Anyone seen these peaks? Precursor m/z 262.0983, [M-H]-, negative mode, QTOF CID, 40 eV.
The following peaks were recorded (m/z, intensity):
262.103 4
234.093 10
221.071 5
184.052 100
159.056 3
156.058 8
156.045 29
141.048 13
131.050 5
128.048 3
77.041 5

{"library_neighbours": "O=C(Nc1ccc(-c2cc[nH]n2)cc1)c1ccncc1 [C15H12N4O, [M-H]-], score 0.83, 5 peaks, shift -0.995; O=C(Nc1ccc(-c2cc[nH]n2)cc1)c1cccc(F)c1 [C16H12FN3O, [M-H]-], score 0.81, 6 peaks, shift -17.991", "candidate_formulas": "C8H14F5N3O (-0.5 ppm), C16H13N3O (-1.1 ppm), C8H17N5O3S (+1.4 ppm), C9H18N3O4P (+7.9 ppm), C15H18ClNO (-8.0 ppm); 16 CHNOPSFCl formulas within 10 ppm", "formula": "C16H13N3O", "precursor_ion": "C16H12N3O-", "fragments": "184.052 C10H6N3O-, 156.058 C9H6N3-, 77.041 C6H5-", "smiles": "O=C(Nc1ccc(-c2cc[nH]n2)cc1)c1ccccc1", "name": "N-[4-(1H-pyrazol-3-yl)phenyl]benzamide"}
